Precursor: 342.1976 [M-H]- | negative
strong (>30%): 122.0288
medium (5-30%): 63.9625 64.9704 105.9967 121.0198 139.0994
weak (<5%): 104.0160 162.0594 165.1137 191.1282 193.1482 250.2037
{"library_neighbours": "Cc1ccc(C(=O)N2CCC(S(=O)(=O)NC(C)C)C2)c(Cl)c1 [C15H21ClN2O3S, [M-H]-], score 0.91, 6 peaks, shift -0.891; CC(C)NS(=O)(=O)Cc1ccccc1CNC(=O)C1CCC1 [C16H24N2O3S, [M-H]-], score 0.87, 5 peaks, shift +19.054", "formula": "C15H29N5O2S", "fragments": "139.0994 C6H11N4-; 122.0288 C3H8NO2S-; 105.9967 C2H4NO2S-; 64.9704 HO2S-; 63.9625 O2S-", "smiles": "CCCCc1nnc(N2CCC(S(=O)(=O)NC(C)C)C2)n1CC", "instrument": "Bruker timsTOF Pro 2", "collision_energy": "40 eV", "ccs": "188.2"}
